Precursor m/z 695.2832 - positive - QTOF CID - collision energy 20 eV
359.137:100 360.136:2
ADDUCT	[2M+Na]+
FORMULA	C20H20N2O3
PRECURSOR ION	C40H40N4NaO6+
